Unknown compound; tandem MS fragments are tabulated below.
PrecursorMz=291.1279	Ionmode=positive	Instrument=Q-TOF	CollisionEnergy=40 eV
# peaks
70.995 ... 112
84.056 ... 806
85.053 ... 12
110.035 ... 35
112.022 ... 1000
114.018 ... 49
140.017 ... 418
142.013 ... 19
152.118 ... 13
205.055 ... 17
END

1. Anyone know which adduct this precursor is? [M+H]+
2. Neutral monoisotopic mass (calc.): 290.1201
3. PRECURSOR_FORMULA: C14H19N4OS+
4. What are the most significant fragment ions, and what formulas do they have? 140.017 C6H6NOS+, 112.022 C5H6NS+, 84.056 C3H6N3+
5. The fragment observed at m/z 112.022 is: C5H6NS+
6. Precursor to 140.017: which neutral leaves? C8H13N3
7. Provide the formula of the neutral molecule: C14H18N4OS
8. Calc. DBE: 8
9. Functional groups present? amide, pyrazole, thiazole
10. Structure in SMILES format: s1cc(CC(=O)Nc2ccnn2C2CCCC2)nc1C
